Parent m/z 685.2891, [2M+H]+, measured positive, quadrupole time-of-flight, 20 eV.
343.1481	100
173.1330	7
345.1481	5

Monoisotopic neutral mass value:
342.1402
Empirical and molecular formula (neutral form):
C19H22N2O2S
Write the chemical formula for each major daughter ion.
173.1330 C13H17+
Contained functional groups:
amide; benzene ring; piperidine; thiophene
What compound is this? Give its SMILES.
Cc1cccc(C2CCCCN2C(=O)c2cc(C(N)=O)cs2)c1C
